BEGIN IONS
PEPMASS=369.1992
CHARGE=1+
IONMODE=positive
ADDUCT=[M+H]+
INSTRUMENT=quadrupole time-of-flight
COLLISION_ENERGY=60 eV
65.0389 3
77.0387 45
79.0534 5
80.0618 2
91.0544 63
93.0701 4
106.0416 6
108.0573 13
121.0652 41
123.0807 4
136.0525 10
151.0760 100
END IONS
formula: C19H26F2N2O3
name: N-{1-[(3,5-dimethoxyphenyl)methyl]pyrrolidin-3-yl}-3,3-difluorocyclopentane-1-carboxamide
smiles: COc1cc(CN2CCC(NC(=O)C3CCC(F)(F)C3)C2)cc(OC)c1
